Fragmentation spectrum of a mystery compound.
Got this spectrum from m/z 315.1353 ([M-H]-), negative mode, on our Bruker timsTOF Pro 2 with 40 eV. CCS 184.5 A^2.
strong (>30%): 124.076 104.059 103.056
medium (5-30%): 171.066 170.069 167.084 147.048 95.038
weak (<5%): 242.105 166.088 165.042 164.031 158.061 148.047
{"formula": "C17H20N2O4", "smiles": "CCC(C)c1cc(C(=O)NC(CC(=O)O)c2ccccc2)on1"}
